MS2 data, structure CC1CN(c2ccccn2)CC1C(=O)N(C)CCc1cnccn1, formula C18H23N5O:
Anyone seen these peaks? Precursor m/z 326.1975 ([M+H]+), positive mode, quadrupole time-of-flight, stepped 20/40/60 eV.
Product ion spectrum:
**> 30 %** 189.1032 [C11H13N2O+] 326.1986 [C18H24N5O+]
**5–30 %** 78.0350 [C5H4N+] 107.0615 [C6H7N2+] 161.1082 [C10H13N2+] 171.0927 [C11H11N2+]
**≤ 5 %** 95.0577 144.0816 [C10H10N+] 145.0781 [C9H9N2+] 146.0843 [C9H10N2+] 156.0691 [C10H8N2+] 174.0804
Ion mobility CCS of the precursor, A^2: 169.8
